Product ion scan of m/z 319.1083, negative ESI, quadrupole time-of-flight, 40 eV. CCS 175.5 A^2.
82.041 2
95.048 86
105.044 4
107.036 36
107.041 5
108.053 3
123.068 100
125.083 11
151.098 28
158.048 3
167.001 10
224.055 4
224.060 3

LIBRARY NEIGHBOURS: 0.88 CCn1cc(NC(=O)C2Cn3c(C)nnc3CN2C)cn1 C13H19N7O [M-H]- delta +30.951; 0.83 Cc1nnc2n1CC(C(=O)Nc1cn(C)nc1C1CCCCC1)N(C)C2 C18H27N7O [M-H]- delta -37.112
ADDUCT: [M-H]-
CANDIDATE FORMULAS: C14H17ClN6O (+1.1 ppm), C19H16N2O3 (-1.6 ppm), C12H22ClN4O2P (-4.1 ppm), C17H21O4P (-6.8 ppm), C11H17FN4O6 (+7.4 ppm); 58 CHNOPSFCl formulas within 10 ppm
FORMULA: C14H17ClN6O
GROUPS: amide; tertiary amine; pyridine; aryl chloride
NAME: N-[(5-chloropyridin-2-yl)methyl]-3,7-dimethyl-5H,6H,7H,8H-[1,2,4]triazolo[4,3-a]pyrazine-6-carboxamide
SMILES: c1(CNC(=O)C2Cn3c(C)nnc3CN2C)ccc(Cl)cn1
